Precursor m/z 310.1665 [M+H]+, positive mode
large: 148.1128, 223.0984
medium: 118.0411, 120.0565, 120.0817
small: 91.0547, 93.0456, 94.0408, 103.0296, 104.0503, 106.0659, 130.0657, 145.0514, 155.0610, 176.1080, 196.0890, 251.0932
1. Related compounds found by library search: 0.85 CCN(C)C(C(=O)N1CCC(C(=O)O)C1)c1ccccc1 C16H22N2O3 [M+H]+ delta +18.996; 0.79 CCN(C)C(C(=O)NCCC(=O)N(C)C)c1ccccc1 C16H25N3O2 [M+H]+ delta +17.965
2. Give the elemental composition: C17H19N5O
3. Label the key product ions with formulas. 223.0984 C13H11N4+; 148.1128 C10H14N+; 120.0817 C8H10N+; 120.0565 C6H6N3+; 118.0411 C6H4N3+
4. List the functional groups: amide, tertiary amine, benzene ring, pyrazole, pyrimidine
5. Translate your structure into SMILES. CCN(C)C(C(=O)Nc1ccnc2ccnn12)c1ccccc1
6. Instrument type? Bruker timsTOF Pro 2
7. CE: 40 eV
8. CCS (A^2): 174.8
